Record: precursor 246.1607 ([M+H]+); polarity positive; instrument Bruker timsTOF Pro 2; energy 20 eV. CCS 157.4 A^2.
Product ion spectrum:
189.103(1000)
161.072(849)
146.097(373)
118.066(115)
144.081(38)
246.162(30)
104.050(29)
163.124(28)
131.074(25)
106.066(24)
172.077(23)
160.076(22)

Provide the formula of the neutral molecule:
C14H19N3O
Candidate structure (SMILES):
O=C(NC1CC1)N1CCC(Nc2ccccc2)C1
